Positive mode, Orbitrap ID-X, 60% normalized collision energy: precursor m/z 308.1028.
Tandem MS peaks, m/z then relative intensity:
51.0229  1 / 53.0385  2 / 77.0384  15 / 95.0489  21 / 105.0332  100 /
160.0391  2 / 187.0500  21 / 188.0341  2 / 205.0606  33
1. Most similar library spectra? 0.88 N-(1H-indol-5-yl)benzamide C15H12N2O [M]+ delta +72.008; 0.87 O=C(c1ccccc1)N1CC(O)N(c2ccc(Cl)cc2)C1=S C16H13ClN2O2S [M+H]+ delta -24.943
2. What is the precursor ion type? [M+H]+
3. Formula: C17H13N3O3
4. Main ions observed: 187.0500 C10H7N2O2+; 105.0332 C7H5O+; 77.0384 C6H5+
5. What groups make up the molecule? amide; benzene ring; pyrimidine
6. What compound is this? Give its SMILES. Cc1nc(NC(=O)c2ccccc2)nc2cc3c(cc12)OCO3
